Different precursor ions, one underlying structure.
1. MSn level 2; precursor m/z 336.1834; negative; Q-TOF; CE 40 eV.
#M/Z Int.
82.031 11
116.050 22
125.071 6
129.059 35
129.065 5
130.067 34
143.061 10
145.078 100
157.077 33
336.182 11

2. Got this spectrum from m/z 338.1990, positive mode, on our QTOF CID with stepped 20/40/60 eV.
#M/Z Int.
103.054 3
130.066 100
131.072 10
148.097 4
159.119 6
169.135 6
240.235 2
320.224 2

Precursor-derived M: 337.1907 from 336.1834 as [M-H]-; 337.1917 from 338.1990 as [M+H]+.
1. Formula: C19H23N5O
2. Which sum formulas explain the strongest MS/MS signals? from the [M+H]+ precursor, 130.066 C9H8N+
3. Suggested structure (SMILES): CN1C(=O)CC(CNCc2cccc3cc[nH]c23)C1c1cnn(C)c1
